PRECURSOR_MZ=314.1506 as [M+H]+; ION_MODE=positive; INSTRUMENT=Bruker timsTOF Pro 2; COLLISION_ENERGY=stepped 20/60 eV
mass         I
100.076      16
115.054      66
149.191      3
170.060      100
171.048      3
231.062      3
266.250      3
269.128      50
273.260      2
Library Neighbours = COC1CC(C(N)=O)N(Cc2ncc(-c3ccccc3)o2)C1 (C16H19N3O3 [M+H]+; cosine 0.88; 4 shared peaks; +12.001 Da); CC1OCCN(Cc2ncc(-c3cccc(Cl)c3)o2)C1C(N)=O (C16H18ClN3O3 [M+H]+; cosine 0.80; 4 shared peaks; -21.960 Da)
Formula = C17H19N3O3
Fragments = 269.128 C16H17N2O2+, 170.060 C11H8NO+, 100.076 C5H10NO+
Groups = amide, methoxy, benzene ring, pyrrolidine
Smiles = COC1CC(C(N)=O)N(C(=O)c2ccc(-c3ccccc3)[nH]2)C1
